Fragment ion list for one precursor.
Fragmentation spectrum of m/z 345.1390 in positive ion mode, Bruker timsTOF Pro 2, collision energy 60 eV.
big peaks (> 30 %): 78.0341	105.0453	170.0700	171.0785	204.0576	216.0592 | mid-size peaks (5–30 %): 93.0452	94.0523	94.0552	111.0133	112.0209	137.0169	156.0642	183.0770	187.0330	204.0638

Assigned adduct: [M+H]+. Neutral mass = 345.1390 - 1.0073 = 344.1317 Da.
Searched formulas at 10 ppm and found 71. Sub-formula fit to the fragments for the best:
C15H25N2O3PS -1.8 ppm, 98%
C17H20N4O2S +3.0 ppm, 100%
C15H22FN2O4P +4.7 ppm, 97%
Since C17H20N4O2S explains more fragment intensity than any rival, it was chosen (+3.0 ppm, RDBE 10).
Subformula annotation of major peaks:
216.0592 C11H10N3S+, loss of C6H11NO2
204.0576 C10H10N3S+, loss of C7H11NO2
170.0700 C10H8N3+, loss of C7H13NO2S
112.0209 C5H6NS+, loss of C12H15N3O2
105.0453 C6H5N2+, loss of C11H16N2O2S
93.0452 C5H5N2+, loss of C12H16N2O2S
78.0341 C5H4N+, loss of C12H17N3O2S
Matched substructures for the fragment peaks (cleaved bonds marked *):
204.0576 *Nc1ccnc(Sc2ccccn2)c1
112.0209 *Sc1ccccn1
93.0452 *Nc1ccnc(*)c1
78.0341 *c1ccccn1
Structure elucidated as CCC(C)C(=O)NCC(=O)Nc1ccnc(Sc2ccccn2)c1; its formula is C17H20N4O2S.
